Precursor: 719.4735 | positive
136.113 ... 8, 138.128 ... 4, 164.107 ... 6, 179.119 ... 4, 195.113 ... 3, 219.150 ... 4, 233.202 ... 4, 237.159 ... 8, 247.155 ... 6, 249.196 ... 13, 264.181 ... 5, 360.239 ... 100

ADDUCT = [2M+H]+
FORMULA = C19H29N5O2
FRAGMENTS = 360.239 C19H30N5O2+, 249.196 C15H25N2O+, 237.159 C13H21N2O2+, 164.107 C10H14NO+, 136.113 C9H14N+
SMILES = Cc1n[nH]nc1C(=O)N1CCC2(CCCC2NC(=O)CC2CC2C)CC1
NAME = N-[8-(5-methyl-2H-1,2,3-triazole-4-carbonyl)-8-azaspiro[4.5]decan-1-yl]-2-(2-methylcyclopropyl)acetamide
INSTRUMENT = Bruker timsTOF Pro 2
COLLISION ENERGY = stepped 20/40/60 eV
CCS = 265.5
